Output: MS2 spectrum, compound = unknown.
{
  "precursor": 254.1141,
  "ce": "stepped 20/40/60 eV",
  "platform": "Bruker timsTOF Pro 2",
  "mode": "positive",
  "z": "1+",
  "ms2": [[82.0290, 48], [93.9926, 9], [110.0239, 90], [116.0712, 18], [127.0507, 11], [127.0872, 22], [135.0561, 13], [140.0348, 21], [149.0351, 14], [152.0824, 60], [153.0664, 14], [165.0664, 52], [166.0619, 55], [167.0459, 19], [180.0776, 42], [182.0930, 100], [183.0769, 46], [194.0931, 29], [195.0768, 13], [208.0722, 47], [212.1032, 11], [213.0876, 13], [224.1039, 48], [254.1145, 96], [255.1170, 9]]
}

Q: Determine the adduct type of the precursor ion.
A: [M+H]+
Q: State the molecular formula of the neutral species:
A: C11H15N3O4
Q: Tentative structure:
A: COCc1nocc1C(=O)NC1CN(C(C)=O)C1
